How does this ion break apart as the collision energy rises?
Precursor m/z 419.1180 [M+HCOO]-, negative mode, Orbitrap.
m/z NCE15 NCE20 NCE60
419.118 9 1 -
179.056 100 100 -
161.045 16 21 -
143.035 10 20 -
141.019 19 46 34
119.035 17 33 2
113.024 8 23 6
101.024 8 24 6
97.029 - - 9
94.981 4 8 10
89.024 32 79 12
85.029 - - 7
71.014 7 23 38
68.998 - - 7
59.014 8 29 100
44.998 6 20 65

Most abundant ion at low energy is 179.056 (C6H11O6-); at high energy it is 59.014 (C2H3O2-).
Q: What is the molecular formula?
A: C16H22O10
Q: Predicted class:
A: Organic oxygen compounds > Organooxygen compounds > Carbohydrates and carbohydrate conjugates
Q: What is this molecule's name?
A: Swertiamarin
Q: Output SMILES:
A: C=CC1C(OC2OC(CO)C(O)C(O)C2O)OC=C2C(=O)OCCC21O
Q: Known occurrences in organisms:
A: Swertia japonica, Gentiana lutea, among others
